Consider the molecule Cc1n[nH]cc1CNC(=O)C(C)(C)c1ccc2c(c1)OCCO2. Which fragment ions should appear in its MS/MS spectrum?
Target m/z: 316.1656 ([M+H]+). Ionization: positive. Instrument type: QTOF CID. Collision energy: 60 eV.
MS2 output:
MZ = 66.0338; i = 6; assignment = C4H4N+
MZ = 68.0494; i = 14; assignment = C4H6N+
MZ = 77.0388; i = 6; assignment = C6H5+
MZ = 79.0542; i = 4; assignment = C6H7+
MZ = 83.0603; i = 7; assignment = C4H7N2+
MZ = 91.0544; i = 3; assignment = C7H7+
MZ = 93.0699; i = 2; assignment = C7H9+
MZ = 95.0607; i = 100; assignment = C5H7N2+
MZ = 103.0544; i = 4; assignment = C8H7+
MZ = 105.0699; i = 7; assignment = C8H9+
MZ = 121.0648; i = 5; assignment = C8H9O+
MZ = 123.0439; i = 4; assignment = C7H7O2+
MZ = 136.0525; i = 10; assignment = C6H6N3O+
MZ = 137.0599; i = 13; assignment = C8H9O2+
MZ = 149.0603; i = 60; assignment = C9H9O2+
MZ = 162.0672; i = 4; assignment = C8H8N3O+
MZ = 177.0914; i = 28; assignment = C11H13O2+
